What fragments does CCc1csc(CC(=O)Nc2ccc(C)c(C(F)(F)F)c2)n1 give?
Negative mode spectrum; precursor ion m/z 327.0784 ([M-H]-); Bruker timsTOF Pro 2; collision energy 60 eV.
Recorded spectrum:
peaks <- data.frame(x = c(69.9869, 69.9896, 70.9951, 85.0117, 96.9994, 111.0111, 111.0153, 126.0384, 174.0551),
  RelativeIntensity = c(4, 9, 5, 21, 100, 2, 19, 60, 3))
CCS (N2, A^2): 177.1
